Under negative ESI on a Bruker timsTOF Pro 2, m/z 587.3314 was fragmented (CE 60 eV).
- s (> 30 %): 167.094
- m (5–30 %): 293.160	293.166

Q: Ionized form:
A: [2M-H]-
Q: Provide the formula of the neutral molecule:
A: C14H22N4O3
Q: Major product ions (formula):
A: 293.160 C14H21N4O3-; 167.094 C7H11N4O-
Q: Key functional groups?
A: amide, piperidine
Q: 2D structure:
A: O=C(COC1CCCC1)N1CCCC(c2nc(=O)[nH][nH]2)C1
